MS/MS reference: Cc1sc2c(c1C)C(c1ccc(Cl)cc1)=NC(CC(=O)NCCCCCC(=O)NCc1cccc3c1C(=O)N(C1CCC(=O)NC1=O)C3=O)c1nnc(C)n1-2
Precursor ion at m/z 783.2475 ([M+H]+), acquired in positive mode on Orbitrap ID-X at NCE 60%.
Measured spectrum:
355.0778:12 342.0695:15 341.0634:100 314.0534:17 300.0351:13 291.0369:19 289.0574:41 274.0461:16 273.0256:36 271.0722:35 246.0702:19 238.0565:66 218.0753:86 204.0595:20 178.0501:20 177.0660:14 177.0480:10 139.0211:9 138.9945:11 69.0697:10
